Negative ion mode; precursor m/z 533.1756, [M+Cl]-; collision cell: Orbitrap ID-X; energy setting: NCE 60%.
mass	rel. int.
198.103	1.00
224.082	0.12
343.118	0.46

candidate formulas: C32H26N4O2 (+1.2 ppm), C23H41Cl2O5P (-1.3 ppm), C21H40ClN2O5PS (-4.4 ppm); 157 CHNOPSFCl formulas within 5 ppm
formula: C32H26N4O2
groups: amide; benzene ring; imidazole
name: Conivaptan
smiles: Cc1nc2c([nH]1)CCN(C(=O)c1ccc(NC(=O)c3ccccc3-c3ccccc3)cc1)c1ccccc1-2
